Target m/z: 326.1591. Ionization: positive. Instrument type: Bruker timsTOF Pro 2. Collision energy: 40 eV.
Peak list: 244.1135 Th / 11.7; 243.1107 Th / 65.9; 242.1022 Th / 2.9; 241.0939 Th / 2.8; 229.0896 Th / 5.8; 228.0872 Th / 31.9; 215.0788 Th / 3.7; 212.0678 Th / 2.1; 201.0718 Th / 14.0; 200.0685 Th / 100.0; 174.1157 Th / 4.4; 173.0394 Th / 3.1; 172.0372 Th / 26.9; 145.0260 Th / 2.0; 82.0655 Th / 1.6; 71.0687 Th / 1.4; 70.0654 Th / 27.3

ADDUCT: [M+H]+
PRECURSOR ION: C15H19F3N5+
FRAGMENTS: 243.1107 C12H14F3N2+; 228.0872 C11H11F3N2+; 200.0685 C10H9F3N+
FORMULA: C15H18F3N5
GROUPS: tertiary amine, aniline nitrogen, benzene ring, piperazine, trifluoromethyl
SMILES: Cn1cnnc1CN1CCN(c2ccc(C(F)(F)F)cc2)CC1
